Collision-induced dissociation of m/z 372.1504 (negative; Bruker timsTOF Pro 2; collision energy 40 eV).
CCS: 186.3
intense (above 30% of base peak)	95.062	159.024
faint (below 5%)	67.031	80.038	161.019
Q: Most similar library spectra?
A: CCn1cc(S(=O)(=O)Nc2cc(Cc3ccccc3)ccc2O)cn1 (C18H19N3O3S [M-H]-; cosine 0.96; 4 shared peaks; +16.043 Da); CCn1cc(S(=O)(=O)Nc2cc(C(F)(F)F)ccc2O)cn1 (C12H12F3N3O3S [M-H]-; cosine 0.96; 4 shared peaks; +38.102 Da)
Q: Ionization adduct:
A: [M-H]-
Q: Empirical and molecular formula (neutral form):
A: C18H23N5O2S
Q: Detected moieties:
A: aniline nitrogen; sulfonamide; benzene ring; imidazole; pyrazole
Q: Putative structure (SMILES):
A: CCn1cc(S(=O)(=O)Nc2ccc3[nH]c(C4CCCCC4)nc3c2)cn1
